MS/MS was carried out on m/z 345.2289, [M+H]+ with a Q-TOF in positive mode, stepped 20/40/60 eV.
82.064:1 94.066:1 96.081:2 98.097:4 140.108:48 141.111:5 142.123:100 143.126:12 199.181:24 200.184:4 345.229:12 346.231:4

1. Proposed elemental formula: C19H28N4O2
2. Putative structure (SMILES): CC(c1nnc(-c2ccccc2)o1)N(C)CC1CCN(CCO)CC1
